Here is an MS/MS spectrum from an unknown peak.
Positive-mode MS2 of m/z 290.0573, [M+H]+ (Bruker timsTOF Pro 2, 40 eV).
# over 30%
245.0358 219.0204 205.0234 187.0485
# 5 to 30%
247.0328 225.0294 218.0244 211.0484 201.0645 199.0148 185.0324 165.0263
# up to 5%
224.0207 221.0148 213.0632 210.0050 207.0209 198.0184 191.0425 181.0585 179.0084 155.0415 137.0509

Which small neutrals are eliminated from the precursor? CH3NO (formamide (or NH3 + CO)) to 245.0358. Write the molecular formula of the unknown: C11H10F3N3OS. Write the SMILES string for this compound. Cc1cc(C(F)(F)F)c(C#N)c(SC(C)C(N)=O)n1.
